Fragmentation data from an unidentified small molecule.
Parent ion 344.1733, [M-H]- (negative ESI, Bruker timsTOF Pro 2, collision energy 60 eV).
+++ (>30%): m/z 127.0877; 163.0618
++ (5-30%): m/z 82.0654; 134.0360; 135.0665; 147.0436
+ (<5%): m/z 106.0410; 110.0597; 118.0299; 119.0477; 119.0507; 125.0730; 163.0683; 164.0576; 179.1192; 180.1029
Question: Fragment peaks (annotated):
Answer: 163.0618 C7H7N4O-; 147.0436 C9H7O2-; 127.0877 C6H11N2O-
Question: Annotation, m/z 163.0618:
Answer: C7H7N4O-
Question: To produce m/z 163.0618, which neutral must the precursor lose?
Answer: C10H15NO2
Question: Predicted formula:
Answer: C17H23N5O3
Question: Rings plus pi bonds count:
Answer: 9
Question: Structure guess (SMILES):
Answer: CCCC(=O)N1CCCCC1C(=O)NCc1nc(-c2ccco2)n[nH]1
